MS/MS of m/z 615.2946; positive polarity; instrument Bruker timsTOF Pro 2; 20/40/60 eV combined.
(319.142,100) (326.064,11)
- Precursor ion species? [2M+Na]+
- What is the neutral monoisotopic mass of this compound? 296.1525
- Empirical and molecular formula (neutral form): C18H20N2O2
- Assign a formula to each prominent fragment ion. 319.142 C18H20N2NaO2+
